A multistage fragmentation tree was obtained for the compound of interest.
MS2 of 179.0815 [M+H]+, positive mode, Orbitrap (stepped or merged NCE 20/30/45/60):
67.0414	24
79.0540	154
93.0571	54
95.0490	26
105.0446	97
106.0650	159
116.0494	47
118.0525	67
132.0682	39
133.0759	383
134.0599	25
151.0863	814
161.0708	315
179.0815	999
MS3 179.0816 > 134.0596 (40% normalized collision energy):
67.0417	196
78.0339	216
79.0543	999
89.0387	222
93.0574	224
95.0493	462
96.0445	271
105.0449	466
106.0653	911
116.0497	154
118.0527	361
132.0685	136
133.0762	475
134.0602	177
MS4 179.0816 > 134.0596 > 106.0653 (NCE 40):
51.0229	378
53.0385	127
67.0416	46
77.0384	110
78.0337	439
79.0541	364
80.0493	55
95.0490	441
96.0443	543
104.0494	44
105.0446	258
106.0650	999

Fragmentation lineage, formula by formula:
C9H11N2O2+ -(CH3NO)-> C8H8NO+ -(CO)-> C7H8N+
{"formula": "C9H10N2O2", "smiles": "O=C(O)c1ccc2c(n1)CCCN2"}
